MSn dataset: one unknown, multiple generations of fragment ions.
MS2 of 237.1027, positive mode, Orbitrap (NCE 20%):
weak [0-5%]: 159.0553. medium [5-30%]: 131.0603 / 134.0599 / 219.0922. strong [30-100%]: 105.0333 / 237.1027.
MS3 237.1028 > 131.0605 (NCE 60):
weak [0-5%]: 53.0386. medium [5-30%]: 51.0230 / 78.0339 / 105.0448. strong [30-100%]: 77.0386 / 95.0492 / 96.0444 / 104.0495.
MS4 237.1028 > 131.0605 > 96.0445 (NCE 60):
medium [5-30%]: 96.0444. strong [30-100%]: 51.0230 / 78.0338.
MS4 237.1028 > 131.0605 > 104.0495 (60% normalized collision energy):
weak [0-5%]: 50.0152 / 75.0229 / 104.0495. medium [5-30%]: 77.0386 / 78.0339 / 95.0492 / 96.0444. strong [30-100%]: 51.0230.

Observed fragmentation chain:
C15H13N2O+ -(C7H6O)-> C8H7N2+ -(CHN)-> C7H6N+
{"adduct": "[M+H]+", "formula": "C15H12N2O", "name": "N-(1H-indol-5-yl)benzamide", "smiles": "O=C(Nc1ccc2[nH]ccc2c1)c1ccccc1"}
